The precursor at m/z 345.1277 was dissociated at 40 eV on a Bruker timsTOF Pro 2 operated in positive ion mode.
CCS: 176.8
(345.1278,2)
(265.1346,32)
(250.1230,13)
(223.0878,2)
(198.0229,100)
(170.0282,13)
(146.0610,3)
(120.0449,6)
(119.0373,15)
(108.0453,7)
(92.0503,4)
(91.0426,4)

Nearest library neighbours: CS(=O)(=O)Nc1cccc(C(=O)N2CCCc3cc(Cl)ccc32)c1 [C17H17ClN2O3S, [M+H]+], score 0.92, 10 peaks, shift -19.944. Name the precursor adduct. [M+H]+. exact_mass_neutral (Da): 344.1195. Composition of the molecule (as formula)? C18H20N2O3S. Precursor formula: C18H21N2O3S+. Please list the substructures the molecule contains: amide; aniline nitrogen; sulfonamide; benzene ring. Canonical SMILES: C1(C)CCN(C(=O)c2cccc(NS(C)(=O)=O)c2)c2ccccc21. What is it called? N-[3-(4-methyl-1,2,3,4-tetrahydroquinoline-1-carbonyl)phenyl]methanesulfonamide.
